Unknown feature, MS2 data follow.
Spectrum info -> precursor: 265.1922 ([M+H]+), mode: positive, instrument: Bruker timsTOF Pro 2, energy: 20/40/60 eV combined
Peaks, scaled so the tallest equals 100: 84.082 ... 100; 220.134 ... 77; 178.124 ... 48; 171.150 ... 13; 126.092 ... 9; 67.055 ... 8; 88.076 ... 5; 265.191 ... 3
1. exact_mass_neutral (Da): 264.1838
2. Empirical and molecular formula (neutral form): C15H24N2O2
3. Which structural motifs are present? amide, piperidine
4. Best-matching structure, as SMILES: N1(C(=O)C2CC=CC2)CCCCC1CC(=O)NCC
